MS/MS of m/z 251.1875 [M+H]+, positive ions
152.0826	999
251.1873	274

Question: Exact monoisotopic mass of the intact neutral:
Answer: 250.1794
Question: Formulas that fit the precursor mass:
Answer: C10H23FN4O2 (-1.1 ppm), C11H27N2O2P (-3.2 ppm), C13H22N4O (+3.4 ppm), C12H27ClN2O (-3.9 ppm), C12H26O5 (+8.8 ppm)
Question: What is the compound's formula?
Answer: C13H22N4O
Question: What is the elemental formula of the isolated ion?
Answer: C13H23N4O+
Question: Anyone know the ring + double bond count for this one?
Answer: 5
Question: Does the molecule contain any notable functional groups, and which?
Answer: urea, pyrazole
Question: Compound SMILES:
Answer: C=CCC(CC)NC(=O)Nc1cn(C)nc1CC
Question: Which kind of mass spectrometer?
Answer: Bruker timsTOF Pro 2
Question: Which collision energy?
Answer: 20 eV
Question: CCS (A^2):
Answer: 168.2
